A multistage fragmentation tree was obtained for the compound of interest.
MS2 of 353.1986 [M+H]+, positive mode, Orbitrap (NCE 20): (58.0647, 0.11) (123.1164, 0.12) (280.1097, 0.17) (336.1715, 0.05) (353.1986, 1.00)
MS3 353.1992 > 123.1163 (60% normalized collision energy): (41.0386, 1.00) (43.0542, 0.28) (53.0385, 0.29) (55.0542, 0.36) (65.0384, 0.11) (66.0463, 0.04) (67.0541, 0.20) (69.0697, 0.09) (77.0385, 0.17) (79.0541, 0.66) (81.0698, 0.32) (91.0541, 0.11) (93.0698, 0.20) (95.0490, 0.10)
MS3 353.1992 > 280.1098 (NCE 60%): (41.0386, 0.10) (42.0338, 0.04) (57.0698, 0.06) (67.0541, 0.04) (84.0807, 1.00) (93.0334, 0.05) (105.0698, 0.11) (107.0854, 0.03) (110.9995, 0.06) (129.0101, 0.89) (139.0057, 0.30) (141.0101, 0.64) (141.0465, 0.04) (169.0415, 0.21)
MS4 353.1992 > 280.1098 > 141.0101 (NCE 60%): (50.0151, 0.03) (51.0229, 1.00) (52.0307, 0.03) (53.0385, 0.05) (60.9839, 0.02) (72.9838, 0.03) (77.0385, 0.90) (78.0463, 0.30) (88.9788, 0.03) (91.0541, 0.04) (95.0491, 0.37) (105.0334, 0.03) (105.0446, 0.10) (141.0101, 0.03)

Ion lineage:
C19H30ClN2O2+ -(C10H15ClN2O2)-> C9H15+
C19H30ClN2O2+ -(C4H11N)-> C15H19ClNO2+
Q: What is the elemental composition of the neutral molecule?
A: C19H29ClN2O2
Q: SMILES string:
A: CC1(C)CC(NC(=O)C(C)(C)Oc2ccc(Cl)cc2)CC(C)(C)N1
